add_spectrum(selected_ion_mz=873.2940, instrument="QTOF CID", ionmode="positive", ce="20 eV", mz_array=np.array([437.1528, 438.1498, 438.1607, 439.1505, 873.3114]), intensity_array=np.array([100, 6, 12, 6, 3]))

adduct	[2M+H]+
neutral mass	436.1433
formula	C21H26Cl2N4O2
